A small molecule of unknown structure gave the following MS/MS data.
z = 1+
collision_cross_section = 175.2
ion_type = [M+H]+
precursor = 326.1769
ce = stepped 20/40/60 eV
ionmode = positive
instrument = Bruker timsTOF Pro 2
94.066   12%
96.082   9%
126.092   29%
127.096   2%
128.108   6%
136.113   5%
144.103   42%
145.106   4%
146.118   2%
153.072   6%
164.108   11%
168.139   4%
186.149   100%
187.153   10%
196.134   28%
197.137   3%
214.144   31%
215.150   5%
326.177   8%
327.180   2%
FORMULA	C17H24FNO4
GROUPS	amide, alcohol, methoxy, benzene ring, piperidine, aryl fluoride
NAME	2-(4-fluorophenoxy)-1-[4-hydroxy-4-(methoxymethyl)piperidin-1-yl]-2-methylpropan-1-one
SMILES	COCC1(O)CCN(C(=O)C(C)(C)Oc2ccc(F)cc2)CC1
